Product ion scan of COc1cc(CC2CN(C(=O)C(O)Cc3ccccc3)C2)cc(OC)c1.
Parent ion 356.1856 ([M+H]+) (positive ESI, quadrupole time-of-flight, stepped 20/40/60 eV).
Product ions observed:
strong (>30%): 189.0918 191.1075 208.1340
medium (5-30%): 77.0385 91.0543 103.0545 105.0701 117.0700 121.0653 131.0495 133.0652 144.0576 145.0652 159.0811 160.0887 161.0604 175.0756 176.0837 234.1129 356.1859
CCS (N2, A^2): 180.0
